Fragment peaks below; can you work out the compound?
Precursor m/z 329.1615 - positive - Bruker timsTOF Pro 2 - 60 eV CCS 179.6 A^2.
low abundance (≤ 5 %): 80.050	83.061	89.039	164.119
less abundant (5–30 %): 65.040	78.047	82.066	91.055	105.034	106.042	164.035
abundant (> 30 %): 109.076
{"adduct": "[M+H]+", "precursor_ion": "C17H21N4O3+", "formula": "C17H20N4O3", "smiles": "Cc1cccc(C(=O)N2CCC(c3ccnn3C)CC2)c1[N+](=O)[O-]", "name": "4-(1-methyl-1H-pyrazol-5-yl)-1-(3-methyl-2-nitrobenzoyl)piperidine"}
